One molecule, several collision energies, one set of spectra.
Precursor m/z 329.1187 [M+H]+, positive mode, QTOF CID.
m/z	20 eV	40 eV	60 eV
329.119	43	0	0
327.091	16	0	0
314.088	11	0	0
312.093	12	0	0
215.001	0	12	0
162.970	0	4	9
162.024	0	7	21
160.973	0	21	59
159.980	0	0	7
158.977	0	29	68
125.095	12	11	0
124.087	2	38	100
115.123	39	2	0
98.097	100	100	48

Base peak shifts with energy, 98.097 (C6H12N+) first, then 124.087 (C8H12O+) at the top of the ramp.
{"formula": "C16H22Cl2N2O", "smiles": "CC1CC(N)CCN1C(=O)CCCc1ccc(Cl)c(Cl)c1", "name": "1-(4-amino-2-methylpiperidin-1-yl)-4-(3,4-dichlorophenyl)butan-1-one"}
